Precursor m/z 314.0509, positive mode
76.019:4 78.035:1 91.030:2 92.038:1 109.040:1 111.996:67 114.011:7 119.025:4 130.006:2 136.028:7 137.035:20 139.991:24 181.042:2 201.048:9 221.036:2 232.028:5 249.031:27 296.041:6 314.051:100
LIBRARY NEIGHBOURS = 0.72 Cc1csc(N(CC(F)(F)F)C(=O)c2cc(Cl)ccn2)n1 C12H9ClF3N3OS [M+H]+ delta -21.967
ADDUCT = [M+H]+
FORMULA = C13H10ClF2N3O2
FRAGMENTS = 296.041 C13H9ClF2N3O+, 249.031 C11H8ClN3O2+, 137.035 C6H5N2O2+
SMILES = c1cnc(OCC(F)F)c(NC(=O)c2ccc(Cl)cn2)c1
INSTRUMENT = Bruker timsTOF Pro 2
COLLISION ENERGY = stepped 20/40/60 eV
CCS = 167.0
